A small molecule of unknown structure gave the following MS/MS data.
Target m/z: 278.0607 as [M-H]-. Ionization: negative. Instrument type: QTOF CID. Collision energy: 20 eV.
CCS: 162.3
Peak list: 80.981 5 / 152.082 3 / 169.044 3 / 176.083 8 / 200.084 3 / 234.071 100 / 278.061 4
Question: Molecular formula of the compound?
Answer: C12H13N3O3S
Question: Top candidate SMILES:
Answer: CCCn1nccc1C(=O)Nc1cc(C(=O)O)cs1
